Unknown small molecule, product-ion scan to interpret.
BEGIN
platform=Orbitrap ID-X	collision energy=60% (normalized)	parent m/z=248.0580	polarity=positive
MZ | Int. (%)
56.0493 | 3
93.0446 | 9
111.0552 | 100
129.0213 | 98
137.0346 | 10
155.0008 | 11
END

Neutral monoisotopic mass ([M+H]+): 248.0580 - 1.0073 = 247.0507 Da
10 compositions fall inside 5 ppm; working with C12H10ClN3O (-2.1 ppm; RDBE 9).
Explaining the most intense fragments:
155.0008 C6H4ClN2O+, loss of C6H7N
129.0213 C5H6ClN2+, loss of C7H5NO
93.0446 C5H5N2+, loss of C7H6ClNO
Portions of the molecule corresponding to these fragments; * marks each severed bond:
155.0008 *C(=O)Nc1ccnc(Cl)c1
129.0213 *Nc1ccnc(Cl)c1
93.0446 *Nc1ccnc(*)c1
This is Forchlorfenuron (C12H10ClN3O): O=C(Nc1ccccc1)Nc1ccnc(Cl)c1
Which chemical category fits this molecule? Pyridines and derivatives / Halopyridines
